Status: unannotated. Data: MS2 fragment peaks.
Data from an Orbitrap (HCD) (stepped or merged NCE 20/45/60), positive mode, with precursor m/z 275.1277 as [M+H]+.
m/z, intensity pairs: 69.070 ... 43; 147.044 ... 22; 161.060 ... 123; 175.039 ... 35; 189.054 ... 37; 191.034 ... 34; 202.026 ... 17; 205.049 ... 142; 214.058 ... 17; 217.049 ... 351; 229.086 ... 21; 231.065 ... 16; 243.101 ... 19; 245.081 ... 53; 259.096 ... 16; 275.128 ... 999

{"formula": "C16H18O4", "smiles": "COc1cc2oc(=O)ccc2c(OC)c1CC=C(C)C", "name": "Toddaculin", "main_family": "Rutaceae"}
